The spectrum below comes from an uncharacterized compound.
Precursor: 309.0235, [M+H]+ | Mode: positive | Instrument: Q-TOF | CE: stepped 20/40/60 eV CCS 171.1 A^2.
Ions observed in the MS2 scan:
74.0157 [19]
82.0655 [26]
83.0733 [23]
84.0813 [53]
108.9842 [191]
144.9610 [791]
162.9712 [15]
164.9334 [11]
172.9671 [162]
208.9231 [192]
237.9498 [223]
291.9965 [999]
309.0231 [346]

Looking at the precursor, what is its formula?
C11H15Cl2N2O2S+
Detected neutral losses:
H3N (ammonia) to 291.9965
Which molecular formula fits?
C11H14Cl2N2O2S
Can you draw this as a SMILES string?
NCC1CCCN1S(=O)(=O)c1cc(Cl)cc(Cl)c1
Structure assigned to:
1-[1-(3,5-dichlorobenzenesulfonyl)pyrrolidin-2-yl]methanamine
